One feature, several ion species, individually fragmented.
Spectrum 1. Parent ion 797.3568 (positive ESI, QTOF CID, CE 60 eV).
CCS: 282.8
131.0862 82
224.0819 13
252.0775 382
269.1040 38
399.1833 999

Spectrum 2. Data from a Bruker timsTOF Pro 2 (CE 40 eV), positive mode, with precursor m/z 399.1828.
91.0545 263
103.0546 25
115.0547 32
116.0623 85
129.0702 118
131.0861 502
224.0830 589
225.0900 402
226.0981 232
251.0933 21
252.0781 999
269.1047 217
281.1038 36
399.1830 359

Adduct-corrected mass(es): 398.1748 from 797.3568 as [2M+H]+; 398.1755 from 399.1828 as [M+H]+.
{"formula": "C24H22N4O2", "fragments": "from the [M+H]+ precursor, 252.0781 C14H10N3O2+; 226.0981 C13H12N3O+; 224.0830 C13H10N3O+; 131.0861 C10H11+; 91.0545 C7H7+", "name": "3-{1-methyl-2-oxo-1H,2H,3H-imidazo[4,5-b]pyridin-6-yl}-N-[(2-phenylcyclopropyl)methyl]benzamide", "smiles": "Cn1c(=O)[nH]c2ncc(-c3cccc(C(=O)NCC4CC4c4ccccc4)c3)cc21"}
